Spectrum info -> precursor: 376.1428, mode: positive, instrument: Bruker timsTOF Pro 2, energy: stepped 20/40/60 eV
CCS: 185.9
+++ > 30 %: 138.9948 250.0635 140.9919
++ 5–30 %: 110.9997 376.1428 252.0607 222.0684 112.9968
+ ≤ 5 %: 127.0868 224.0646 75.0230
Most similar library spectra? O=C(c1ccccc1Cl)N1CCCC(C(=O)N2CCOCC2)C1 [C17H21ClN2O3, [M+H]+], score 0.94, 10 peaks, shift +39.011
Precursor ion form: [M+H]+
Neutral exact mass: 375.1350
From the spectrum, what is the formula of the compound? C19H22ClN3O3
What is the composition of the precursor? C19H23ClN3O3+
Assign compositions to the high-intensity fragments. 250.0635 C13H13ClNO2+, 222.0684 C12H13ClNO+, 138.9948 C7H4ClO+, 127.0868 C6H11N2O+, 110.9997 C6H4Cl+
Structure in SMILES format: Cc1cc(CN(C)C(=O)C2CCCN(C(=O)c3ccc(Cl)cc3)C2)no1
